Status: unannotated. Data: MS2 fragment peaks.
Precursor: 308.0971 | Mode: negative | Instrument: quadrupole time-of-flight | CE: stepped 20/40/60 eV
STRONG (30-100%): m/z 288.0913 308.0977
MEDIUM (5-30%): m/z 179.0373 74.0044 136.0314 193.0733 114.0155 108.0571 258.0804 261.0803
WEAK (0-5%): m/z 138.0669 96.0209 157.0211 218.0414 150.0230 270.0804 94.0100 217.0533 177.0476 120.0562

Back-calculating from [M-H]-, 308.0971 + 1.0073 yields a neutral mass of 309.1044 Da.
Mass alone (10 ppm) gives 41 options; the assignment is C13H13F2N5O2, error +2.1 ppm, RDBE 9.
Proposed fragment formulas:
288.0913 C13H11FN5O2-, loss of hydrogen fluoride (FH)
261.0803 C12H10FN4O2-, loss of CH2FN
193.0733 C8H9N4O2-, loss of C5H3F2N
114.0155 C5H2F2N-, loss of C8H10N4O2
108.0571 C5H6N3-, loss of C8H6F2N2O2
Portions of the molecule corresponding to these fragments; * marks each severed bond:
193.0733 *C(=O)NCC1CCOC1c1ncn[nH]1
114.0155 *c1ncc(F)cc1F
Output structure O=C(NCC1CCOC1c1ncn[nH]1)c1ncc(F)cc1F, formula C13H13F2N5O2.
